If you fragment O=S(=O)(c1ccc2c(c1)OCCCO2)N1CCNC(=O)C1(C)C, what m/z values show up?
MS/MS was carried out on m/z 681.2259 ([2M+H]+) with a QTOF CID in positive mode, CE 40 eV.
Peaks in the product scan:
# Minor (up to 5%)
191.0493
# Intermediate (5 to 30%)
111.0919,112.0760
# Dominant (over 30%)
213.0221,313.1220
